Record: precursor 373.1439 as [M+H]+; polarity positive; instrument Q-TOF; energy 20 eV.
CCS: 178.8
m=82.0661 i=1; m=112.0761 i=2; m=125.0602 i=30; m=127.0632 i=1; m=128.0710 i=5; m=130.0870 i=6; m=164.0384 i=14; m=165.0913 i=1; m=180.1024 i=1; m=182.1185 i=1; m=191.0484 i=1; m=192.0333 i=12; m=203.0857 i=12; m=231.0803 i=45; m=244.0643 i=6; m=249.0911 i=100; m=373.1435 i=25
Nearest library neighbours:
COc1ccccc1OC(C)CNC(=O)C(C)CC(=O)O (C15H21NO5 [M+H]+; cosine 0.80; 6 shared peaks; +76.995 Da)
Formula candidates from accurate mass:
C15H30FO3PS2 (+2.2 ppm), C16H24N2O6S (+3.0 ppm), C11H22ClF5N4O2 (+4.0 ppm), C22H17FN4O (-5.4 ppm); 106 CHNOPSFCl formulas within 10 ppm
Suggest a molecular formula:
C16H24N2O6S
Which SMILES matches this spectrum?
COc1cccc(OC(C)CNS(=O)(=O)N2CCC(C(=O)O)CC2)c1
Exam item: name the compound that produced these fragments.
1-{[2-(3-methoxyphenoxy)propyl]sulfamoyl}piperidine-4-carboxylic acid
